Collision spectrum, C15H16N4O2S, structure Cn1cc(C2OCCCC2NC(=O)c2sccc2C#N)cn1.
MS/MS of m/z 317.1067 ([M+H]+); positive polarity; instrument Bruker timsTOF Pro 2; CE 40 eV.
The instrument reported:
**S (30-100%)** 95.061 [C5H7N2+],109.077 [C6H9N2+],135.986 [C6H2NOS+],137.071 [C7H9N2O+],165.102 [C9H13N2O+]
**M (5-30%)** 83.049 [C5H7O+],83.060 [C4H7N2+],123.055 [C6H7N2O+],147.089,153.013 [C6H5N2OS+],172.022 [C10H6NS+],217.046
CCS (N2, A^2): 166.2
